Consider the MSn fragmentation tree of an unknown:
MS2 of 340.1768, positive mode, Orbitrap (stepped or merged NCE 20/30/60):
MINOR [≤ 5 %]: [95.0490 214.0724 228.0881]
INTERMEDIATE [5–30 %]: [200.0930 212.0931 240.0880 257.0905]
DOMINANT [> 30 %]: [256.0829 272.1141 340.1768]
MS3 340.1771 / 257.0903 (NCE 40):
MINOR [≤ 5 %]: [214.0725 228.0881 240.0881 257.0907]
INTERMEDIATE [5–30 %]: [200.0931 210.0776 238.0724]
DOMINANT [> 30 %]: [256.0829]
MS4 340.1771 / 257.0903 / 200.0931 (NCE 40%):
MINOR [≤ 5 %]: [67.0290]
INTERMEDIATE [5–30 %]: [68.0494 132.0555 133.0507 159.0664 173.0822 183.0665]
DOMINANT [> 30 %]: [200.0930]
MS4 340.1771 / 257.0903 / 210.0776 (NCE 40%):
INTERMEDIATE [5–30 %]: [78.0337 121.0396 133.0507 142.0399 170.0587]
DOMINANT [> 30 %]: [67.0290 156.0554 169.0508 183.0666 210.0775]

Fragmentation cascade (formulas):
C18H22N5O2+, minus C6H11 gives C12H11N5O2+, minus CH3O2 gives C11H8N5+
{"adduct": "[M+H]+", "formula": "C18H21N5O2", "smiles": "c1(OC2CCCC2)cc(Nc2ncnc3c2ncn3C)ccc1OC", "name": "N-[3-(cyclopentyloxy)-4-methoxyphenyl]-9-methyl-9H-purin-6-amine"}
